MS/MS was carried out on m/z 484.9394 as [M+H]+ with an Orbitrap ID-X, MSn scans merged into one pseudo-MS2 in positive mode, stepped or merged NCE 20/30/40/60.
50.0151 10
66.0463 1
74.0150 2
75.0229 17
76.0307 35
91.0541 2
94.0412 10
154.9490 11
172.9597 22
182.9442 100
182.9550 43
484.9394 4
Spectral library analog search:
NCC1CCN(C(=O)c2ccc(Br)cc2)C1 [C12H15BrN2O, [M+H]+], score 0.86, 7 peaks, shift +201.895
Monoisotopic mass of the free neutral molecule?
483.9318
What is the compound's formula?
C18H14BrClN2O3S2
Give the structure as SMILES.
O=C(N=C1SC2CS(=O)(=O)CC2N1c1ccc(Cl)cc1)c1ccc(Br)cc1
Q: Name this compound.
4-bromo-N-(3-(4-chlorophenyl)-5,5-dioxidotetrahydrothieno[3,4-d][1,3]thiazol-2(3H)-ylidene)benzamide
